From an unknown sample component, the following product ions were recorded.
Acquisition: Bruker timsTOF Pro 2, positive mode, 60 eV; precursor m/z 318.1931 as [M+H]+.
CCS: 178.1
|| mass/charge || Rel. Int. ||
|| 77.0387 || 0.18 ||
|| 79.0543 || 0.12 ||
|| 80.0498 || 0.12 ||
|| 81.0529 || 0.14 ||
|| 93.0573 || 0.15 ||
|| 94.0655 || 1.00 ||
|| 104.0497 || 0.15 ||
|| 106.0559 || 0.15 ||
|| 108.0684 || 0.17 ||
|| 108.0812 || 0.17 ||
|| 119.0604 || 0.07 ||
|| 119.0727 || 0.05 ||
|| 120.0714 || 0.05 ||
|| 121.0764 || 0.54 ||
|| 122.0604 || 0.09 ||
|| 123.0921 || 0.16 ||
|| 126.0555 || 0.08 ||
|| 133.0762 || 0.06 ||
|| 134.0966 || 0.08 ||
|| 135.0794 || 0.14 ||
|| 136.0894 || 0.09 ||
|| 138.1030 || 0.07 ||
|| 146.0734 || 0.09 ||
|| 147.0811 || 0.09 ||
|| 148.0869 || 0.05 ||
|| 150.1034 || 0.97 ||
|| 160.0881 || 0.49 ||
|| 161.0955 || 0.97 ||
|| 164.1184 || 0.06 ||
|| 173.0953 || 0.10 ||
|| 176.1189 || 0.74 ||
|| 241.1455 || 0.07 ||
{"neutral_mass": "317.1852", "precursor_ion": "C16H24N5O2+", "fragments": "176.1189 C10H14N3+, 150.1034 C8H12N3+, 94.0655 C6H8N+", "formula": "C16H23N5O2", "rdbe": "8", "groups": "amide, lactam, aniline nitrogen, pyrimidine", "smiles": "CCc1cc(C)nc(N2CC(N3CC(C(=O)NC)CC3=O)C2)n1"}
